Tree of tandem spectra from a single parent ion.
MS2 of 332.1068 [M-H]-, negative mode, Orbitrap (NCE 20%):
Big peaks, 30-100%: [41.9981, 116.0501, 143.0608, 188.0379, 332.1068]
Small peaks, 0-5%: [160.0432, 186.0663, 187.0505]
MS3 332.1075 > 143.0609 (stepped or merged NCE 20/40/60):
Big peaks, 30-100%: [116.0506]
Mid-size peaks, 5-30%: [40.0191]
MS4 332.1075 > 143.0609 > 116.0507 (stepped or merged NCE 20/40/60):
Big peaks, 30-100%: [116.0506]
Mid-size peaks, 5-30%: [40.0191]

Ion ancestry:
C16H18N3O3S- -(C7H11NO3S)-> C9H7N2- -(CHN)-> C8H6N-
Question: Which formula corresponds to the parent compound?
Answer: C16H19N3O3S
Question: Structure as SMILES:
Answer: O=C(NCC1CCCS(=O)(=O)C1)c1ccnn1-c1ccccc1
